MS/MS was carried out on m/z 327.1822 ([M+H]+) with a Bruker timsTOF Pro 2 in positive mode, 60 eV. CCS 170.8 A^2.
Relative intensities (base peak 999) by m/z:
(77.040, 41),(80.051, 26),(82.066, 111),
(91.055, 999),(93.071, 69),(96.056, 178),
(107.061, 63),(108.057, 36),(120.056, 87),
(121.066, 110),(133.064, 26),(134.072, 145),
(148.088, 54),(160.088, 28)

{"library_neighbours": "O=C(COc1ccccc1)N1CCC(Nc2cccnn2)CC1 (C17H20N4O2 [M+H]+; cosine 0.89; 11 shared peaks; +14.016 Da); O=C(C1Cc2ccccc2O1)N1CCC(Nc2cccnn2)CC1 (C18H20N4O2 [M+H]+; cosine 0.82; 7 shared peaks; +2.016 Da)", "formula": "C18H22N4O2", "precursor_ion": "C18H23N4O2+", "fragments": "134.072 C7H8N3+, 96.056 C4H6N3+, 91.055 C7H7+", "smiles": "Cc1ccccc1OCC(=O)N1CCC(Nc2cccnn2)CC1"}
